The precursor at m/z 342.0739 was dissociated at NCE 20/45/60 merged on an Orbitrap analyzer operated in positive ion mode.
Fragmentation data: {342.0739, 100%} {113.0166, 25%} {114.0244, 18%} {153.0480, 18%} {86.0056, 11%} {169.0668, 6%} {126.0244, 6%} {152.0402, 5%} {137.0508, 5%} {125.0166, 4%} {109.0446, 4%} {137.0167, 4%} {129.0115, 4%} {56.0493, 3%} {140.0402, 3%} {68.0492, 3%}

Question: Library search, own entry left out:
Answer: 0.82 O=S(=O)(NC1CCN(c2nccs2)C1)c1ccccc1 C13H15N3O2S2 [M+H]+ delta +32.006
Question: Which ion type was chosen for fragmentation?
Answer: [M+H]+
Question: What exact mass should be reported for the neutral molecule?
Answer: 341.0668
Question: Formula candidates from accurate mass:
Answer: C14H16FN3O2S2 (-0.5 ppm), C11H20ClF4NS2 (+1.3 ppm), C11H17F2N3O3S2 (-3.9 ppm); 50 CHNOPSFCl formulas within 5 ppm
Question: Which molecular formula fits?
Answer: C14H16FN3O2S2
Question: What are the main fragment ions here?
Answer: 153.0480 C7H9N2S+, 126.0244 C5H6N2S+, 114.0244 C4H6N2S+, 113.0166 C4H5N2S+, 86.0056 C3H4NS+
Question: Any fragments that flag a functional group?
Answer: 109.0446 = fluorobenzyl
Question: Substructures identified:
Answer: sulfonamide; benzene ring; pyrrolidine; thiazole; aryl fluoride
Question: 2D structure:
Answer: n1ccsc1N1CCC(NS(=O)(=O)c2ccc(F)c(C)c2)C1
